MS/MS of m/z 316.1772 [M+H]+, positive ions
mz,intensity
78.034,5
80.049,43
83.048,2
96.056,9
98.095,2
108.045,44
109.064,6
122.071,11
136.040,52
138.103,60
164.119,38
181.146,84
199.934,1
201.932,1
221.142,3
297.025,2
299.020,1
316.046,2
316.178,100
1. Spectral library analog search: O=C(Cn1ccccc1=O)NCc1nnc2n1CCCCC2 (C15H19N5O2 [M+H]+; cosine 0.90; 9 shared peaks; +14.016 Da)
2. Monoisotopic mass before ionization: 315.1695
3. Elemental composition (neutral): C16H21N5O2
4. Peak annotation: 181.146 C9H17N4+; 164.119 C9H14N3+; 138.103 C7H12N3+; 136.040 C7H6NO2+; 122.071 C6H8N3+; 108.045 C6H6NO+; 96.056 C4H6N3+; 80.049 C5H6N+
5. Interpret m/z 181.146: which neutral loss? C7H5NO2
6. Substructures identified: amide, pyridine
7. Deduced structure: CC(NC(=O)Cn1ccccc1=O)c1nnc2n1CCCCC2
8. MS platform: Bruker timsTOF Pro 2
9. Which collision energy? stepped 20/40/60 eV
10. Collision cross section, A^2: 170.7
